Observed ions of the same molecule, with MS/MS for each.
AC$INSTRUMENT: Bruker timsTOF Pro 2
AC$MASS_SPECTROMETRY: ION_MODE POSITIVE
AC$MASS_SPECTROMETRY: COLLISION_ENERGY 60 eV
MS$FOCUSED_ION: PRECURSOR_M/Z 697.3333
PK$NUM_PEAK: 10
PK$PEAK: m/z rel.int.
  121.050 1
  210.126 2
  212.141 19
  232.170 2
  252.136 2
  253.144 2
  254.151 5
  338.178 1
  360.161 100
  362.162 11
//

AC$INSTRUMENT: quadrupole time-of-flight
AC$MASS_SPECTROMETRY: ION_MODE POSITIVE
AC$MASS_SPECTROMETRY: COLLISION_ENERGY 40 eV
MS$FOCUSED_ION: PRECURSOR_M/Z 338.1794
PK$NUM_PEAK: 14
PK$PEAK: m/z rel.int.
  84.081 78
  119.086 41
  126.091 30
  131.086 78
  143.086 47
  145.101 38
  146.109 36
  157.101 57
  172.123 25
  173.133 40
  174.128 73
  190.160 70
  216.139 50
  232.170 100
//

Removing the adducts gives 337.1720 from 697.3333 as [2M+Na]+; 337.1721 from 338.1794 as [M+H]+.
- Molecular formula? C18H27NO3S
- Main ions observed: from the [2M+Na]+ precursor, 360.161 C18H27NNaO3S+; 254.151 C15H21NNaO+; 212.141 C13H19NNa+
- Name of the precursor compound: 1-[4-(2,5-dimethylphenyl)piperidin-1-yl]-2-(propane-2-sulfonyl)ethan-1-one
- SMILES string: Cc1ccc(C)c(C2CCN(C(=O)CS(=O)(=O)C(C)C)CC2)c1
